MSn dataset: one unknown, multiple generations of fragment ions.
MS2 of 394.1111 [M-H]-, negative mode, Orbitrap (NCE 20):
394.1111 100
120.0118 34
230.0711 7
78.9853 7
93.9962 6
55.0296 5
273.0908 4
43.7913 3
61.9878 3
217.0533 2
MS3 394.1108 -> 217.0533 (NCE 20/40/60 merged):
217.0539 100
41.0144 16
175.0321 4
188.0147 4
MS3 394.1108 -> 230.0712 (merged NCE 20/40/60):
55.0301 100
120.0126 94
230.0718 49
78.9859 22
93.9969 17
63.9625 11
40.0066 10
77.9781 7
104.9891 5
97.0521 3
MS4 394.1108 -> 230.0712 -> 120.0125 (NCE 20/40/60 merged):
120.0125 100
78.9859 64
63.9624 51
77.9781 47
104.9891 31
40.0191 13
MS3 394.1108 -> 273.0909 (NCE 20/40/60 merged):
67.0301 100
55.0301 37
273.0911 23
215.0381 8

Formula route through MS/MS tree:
C17H21ClN5O2S- -(C10H9Cl)-> C7H12N5O2S- -(C4H6N4)-> C3H6NO2S-
C17H21ClN5O2S- -(C3H7NO2S)-> C14H14ClN4-
1. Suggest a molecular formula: C17H22ClN5O2S
2. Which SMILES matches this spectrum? CC(NS(C)(=O)=O)c1nnc(N2CC=C(c3cccc(Cl)c3)CC2)n1C
